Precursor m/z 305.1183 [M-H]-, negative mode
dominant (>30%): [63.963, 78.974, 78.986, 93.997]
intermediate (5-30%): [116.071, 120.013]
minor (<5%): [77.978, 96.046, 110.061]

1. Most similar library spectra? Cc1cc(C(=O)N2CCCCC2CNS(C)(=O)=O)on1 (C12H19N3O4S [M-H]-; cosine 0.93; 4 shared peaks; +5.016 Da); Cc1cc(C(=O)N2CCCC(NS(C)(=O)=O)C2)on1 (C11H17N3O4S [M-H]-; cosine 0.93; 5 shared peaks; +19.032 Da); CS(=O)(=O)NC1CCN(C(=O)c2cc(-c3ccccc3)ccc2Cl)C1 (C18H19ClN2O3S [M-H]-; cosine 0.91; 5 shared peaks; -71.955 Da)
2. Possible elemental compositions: C12H22N2O5S (+2.1 ppm), C14H24Cl2N2O (-3.2 ppm), C9H20F2N2O7 (+5.6 ppm), C18H15FN4 (-8.2 ppm), C12H19FN2O6 (+9.3 ppm); 41 CHNOPSFCl formulas within 10 ppm
3. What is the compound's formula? C12H22N2O5S
4. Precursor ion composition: C12H21N2O5S-
5. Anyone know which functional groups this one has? carboxylic acid; amide; sulfonamide; piperidine
6. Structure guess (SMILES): CC(C)N(CC(=O)O)C(=O)C1CCN(S(C)(=O)=O)CC1
7. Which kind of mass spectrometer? Bruker timsTOF Pro 2
8. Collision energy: 60 eV
9. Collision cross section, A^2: 173.6
